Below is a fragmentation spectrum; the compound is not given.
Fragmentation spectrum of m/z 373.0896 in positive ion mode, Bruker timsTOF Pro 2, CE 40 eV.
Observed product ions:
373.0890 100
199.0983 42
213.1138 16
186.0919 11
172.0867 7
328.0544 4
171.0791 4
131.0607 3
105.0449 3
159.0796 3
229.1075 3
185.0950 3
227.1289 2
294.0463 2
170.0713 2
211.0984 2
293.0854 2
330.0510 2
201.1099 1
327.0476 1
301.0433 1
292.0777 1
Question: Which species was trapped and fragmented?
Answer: [M+H]+
Question: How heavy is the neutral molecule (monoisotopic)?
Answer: 372.0812
Question: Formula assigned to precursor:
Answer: C18H18ClN4OS+
Question: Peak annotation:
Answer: 213.1138 C12H13N4+, 199.0983 C11H11N4+, 172.0867 C10H10N3+, 131.0607 C8H7N2+, 105.0449 C6H5N2+
Question: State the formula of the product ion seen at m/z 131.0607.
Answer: C8H7N2+
Question: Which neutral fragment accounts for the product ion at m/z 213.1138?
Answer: C6H5ClOS
Question: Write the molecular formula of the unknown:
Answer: C18H17ClN4OS
Question: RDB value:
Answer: 12
Question: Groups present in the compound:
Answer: aniline nitrogen; pyridine; morpholine; thiophene; pyrimidine; aryl chloride
Question: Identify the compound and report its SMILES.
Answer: Clc1ccc(C2CN(c3cc(C)nc(-c4ccncc4)n3)CCO2)s1
Question: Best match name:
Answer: 2-(5-chlorothiophen-2-yl)-4-[6-methyl-2-(pyridin-4-yl)pyrimidin-4-yl]morpholine
